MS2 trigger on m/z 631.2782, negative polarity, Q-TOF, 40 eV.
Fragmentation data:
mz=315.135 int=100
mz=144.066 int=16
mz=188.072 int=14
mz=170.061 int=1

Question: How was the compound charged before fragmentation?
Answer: [2M-H]-
Question: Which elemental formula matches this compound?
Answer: C17H20N2O4
Question: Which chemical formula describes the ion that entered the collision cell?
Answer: C34H39N4O8-
Question: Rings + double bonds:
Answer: 9
Question: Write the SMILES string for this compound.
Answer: C(C(=O)O)C1CN(C(=O)Cc2cn(C)c3ccccc23)CCO1
Question: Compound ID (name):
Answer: 2-{4-[2-(1-methyl-1H-indol-3-yl)acetyl]morpholin-2-yl}acetic acid
